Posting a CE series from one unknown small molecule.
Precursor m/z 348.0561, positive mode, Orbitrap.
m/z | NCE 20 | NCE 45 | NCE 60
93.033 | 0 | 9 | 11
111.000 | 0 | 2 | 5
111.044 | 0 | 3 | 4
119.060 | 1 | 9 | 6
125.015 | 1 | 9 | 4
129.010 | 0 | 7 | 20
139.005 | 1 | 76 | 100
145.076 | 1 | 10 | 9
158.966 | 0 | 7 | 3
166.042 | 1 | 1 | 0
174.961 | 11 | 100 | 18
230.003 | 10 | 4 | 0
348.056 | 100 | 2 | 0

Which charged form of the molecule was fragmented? [M+H]+
Which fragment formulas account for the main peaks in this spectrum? 174.961 C6H4ClO2S+, 145.076 C9H9N2+
What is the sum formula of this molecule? C16H14ClN3O2S
Report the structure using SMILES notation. Clc1ccccc1S(=O)(=O)N1CC(n2cnc3ccccc32)C1
